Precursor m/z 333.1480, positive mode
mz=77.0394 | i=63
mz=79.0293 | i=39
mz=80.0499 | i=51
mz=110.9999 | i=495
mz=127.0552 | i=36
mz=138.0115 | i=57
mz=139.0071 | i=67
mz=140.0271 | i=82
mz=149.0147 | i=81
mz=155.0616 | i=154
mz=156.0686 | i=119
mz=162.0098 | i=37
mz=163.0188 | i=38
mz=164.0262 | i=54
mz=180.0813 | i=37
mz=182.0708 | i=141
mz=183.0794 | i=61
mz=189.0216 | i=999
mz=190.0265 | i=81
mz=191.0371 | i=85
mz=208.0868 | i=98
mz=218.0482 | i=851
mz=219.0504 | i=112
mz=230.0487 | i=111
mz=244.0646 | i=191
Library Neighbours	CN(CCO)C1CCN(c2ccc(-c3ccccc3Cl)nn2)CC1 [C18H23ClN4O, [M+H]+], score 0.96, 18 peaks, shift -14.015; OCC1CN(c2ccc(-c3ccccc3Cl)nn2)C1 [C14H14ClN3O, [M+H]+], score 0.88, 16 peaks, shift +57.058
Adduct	[M+H]+
Candidate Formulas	C17H21ClN4O (+1.0 ppm), C16H21N4O2P (+1.5 ppm), C10H23F2N4O4P (-5.3 ppm), C14H25ClN4OS (-9.1 ppm); 60 CHNOPSFCl formulas within 10 ppm
Formula	C17H21ClN4O
Fragments	244.0646 C13H11ClN3+, 218.0482 C11H9ClN3+, 189.0216 C10H6ClN2+, 182.0708 C11H8N3+, 110.9999 C6H4Cl+
Smiles	OCCNC1CCN(c2ccc(-c3ccccc3Cl)nn2)CC1
Instrument	Bruker timsTOF Pro 2
Collision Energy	60 eV
Ccs	252.4
